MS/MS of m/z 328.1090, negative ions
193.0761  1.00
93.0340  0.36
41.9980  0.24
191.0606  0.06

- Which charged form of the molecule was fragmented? [M-H]-
- What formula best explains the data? C20H15N3O2
- State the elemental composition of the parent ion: C20H14N3O2-
- What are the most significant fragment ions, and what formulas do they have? 191.0606 C13H7N2-, 93.0340 C6H5O-, 41.9980 CNO-
- Can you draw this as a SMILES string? O=C(NNc1c2ccccc2nc2ccccc12)c1ccc(O)cc1
- MS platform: Orbitrap ID-X
- CE: 60% (normalized)
